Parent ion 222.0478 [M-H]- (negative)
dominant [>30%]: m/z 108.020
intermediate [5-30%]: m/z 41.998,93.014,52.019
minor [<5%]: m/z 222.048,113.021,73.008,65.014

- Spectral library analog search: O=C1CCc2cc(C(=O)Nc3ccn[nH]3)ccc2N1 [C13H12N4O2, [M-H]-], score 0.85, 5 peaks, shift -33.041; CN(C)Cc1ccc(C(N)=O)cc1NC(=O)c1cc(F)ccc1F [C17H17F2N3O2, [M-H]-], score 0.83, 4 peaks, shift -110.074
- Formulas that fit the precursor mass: C7H14ClN3OS (+2.1 ppm), C10H7F2N3O (-2.9 ppm), C6H14N3O2PS (+2.9 ppm), C5H13N5OS2 (-4.8 ppm); 5 CHNOPSFCl formulas within 5 ppm
- What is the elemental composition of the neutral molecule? C10H7F2N3O
- Fragment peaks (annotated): 113.021 C6H3F2-; 108.020 C4H2N3O-; 93.014 C6H2F-; 52.019 C3H2N-; 41.998 CNO-
- Any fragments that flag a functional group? 41.998 = cyanate
- RDBE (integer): 8
- Assigned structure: O=C(Nc1ccn[nH]1)c1c(F)cccc1F
- Compound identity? CRAC intermediate 1
- Instrument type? Orbitrap ID-X, MSn scans merged into one pseudo-MS2
- Collision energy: merged NCE 15/20/40/60
